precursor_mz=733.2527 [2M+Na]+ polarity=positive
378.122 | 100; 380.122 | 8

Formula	C14H21N5O4S
Instrument	Bruker timsTOF Pro 2
Collision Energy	40 eV
Ccs	255.4
